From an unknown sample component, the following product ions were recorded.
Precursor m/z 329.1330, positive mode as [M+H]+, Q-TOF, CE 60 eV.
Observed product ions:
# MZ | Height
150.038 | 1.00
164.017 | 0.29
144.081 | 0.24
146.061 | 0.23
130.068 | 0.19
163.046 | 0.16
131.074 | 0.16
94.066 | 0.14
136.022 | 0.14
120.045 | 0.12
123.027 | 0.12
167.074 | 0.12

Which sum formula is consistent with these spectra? C18H20N2O2S
Which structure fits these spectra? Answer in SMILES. C1(c2nc(C)c(C(=O)N3CCCSc4cc(C)ccc43)o2)CC1
